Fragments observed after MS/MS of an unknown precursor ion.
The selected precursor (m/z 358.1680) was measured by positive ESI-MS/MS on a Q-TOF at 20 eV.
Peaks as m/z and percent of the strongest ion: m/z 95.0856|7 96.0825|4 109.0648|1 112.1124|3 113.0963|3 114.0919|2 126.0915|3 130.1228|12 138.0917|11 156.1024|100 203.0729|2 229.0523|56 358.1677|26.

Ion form [M+H]+; neutral M computed as 358.1680 - 1.0073 = 357.1607.
53 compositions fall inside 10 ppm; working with C18H20FN5O2 (+1.7 ppm; RDBE 11).
Sub-formulas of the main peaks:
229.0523 C11H6FN4O+, loss of C7H15NO
156.1024 C8H14NO2+, loss of C10H7FN4
138.0917 C8H12NO+, loss of C10H9FN4O
130.1228 C7H16NO+, loss of C11H5FN4O
95.0856 C7H11+, loss of C11H10FN5O2
Here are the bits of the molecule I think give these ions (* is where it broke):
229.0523 *C(=O)Nc1ccn(-c2cccc(F)c2C#N)n1
156.1024 *C(=O)N1CCC(CCO)CC1
138.0917 *CCC1CCN(C(*)=O)CC1
130.1228 *N1CCC(CCO)CC1
The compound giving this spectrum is N-[1-(2-cyano-3-fluorophenyl)-1H-pyrazol-3-yl]-4-(2-hydroxyethyl)piperidine-1-carboxamide, C18H20FN5O2, SMILES N#Cc1c(F)cccc1-n1ccc(NC(=O)N2CCC(CCO)CC2)n1.
